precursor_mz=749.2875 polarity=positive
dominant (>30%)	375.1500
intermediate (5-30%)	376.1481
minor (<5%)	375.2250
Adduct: [2M+H]+
Formula: C18H22N4O3S
Instrument: Bruker timsTOF Pro 2
Collision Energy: 20 eV
Ccs: 278.5
